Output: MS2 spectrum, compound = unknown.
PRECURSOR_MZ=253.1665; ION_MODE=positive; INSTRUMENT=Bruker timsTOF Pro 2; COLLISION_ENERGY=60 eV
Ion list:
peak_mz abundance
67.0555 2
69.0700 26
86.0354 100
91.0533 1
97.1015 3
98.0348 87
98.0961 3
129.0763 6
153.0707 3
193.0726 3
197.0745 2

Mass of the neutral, [M+H]+ basis: 253.1665 - 1.0073 = 252.1592 Da
Tolerance 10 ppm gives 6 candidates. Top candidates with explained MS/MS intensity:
C9H21FN4O3 -2.2 ppm, 14%
C12H20N4O2 +2.4 ppm, 97%
C10H25N2O3P -4.2 ppm, 94%
C7H21ClN8 +5.8 ppm, 14%
m/z 129.0763 unexplained by C10H25N2O3P; explained by C12H20N4O2 as C4H9N4O+.
Formula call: C12H20N4O2 | +2.4 ppm | RDBE 5
So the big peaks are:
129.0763 C4H9N4O+, loss of C8H12O
98.0961 C6H12N+, loss of C6H9N3O2
98.0348 C3H4N3O+, loss of C9H17NO
97.1015 C7H13+, loss of C5H8N4O2
86.0354 C2H4N3O+, loss of C10H17NO
69.0700 C5H9+, loss of C7H12N4O2
Hence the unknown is CC1CCC(C(=O)N(C)Cc2n[nH]c(=O)[nH]2)CC1, corresponding to C12H20N4O2.
